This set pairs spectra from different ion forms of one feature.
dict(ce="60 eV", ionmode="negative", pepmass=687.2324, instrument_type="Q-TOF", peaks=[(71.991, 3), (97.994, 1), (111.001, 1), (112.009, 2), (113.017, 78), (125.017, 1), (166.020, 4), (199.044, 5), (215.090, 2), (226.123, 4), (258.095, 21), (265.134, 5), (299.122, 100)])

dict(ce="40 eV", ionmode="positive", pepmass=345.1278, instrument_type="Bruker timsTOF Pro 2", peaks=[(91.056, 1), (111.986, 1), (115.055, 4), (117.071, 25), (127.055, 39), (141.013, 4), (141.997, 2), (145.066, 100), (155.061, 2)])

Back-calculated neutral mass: 344.1198 from 687.2324 as [2M-H]-; 344.1205 from 345.1278 as [M+H]+.
1. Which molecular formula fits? C18H20N2O3S
2. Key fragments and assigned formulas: from the [M+H]+ precursor, 145.066 C10H9O+, 141.013 C5H5N2OS+, 127.055 C10H7+, 117.071 C9H9+, 115.055 C9H7+
3. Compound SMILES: CC(C)c1ccc(C2CC2C(=O)NCc2nc(C(=O)O)cs2)cc1
4. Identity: 2-[({2-[4-(propan-2-yl)phenyl]cyclopropyl}formamido)methyl]-1,3-thiazole-4-carboxylic acid
